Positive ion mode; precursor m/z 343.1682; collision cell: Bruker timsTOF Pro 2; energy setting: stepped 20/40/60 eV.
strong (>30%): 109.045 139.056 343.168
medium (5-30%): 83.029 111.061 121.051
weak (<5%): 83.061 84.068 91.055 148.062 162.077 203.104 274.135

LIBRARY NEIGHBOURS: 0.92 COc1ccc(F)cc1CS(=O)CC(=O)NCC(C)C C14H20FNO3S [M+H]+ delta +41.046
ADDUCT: [M+H]+
FORMULA: C17H19FN6O
FRAGMENTS: 139.056 C8H8FO+; 121.051 C5H5N4+; 111.061 C7H8F+; 109.045 C7H6F+; 83.029 C5H4F+
SMILES: COc1ccc(F)cc1CN1CCN(c2ccc3nncn3n2)CC1
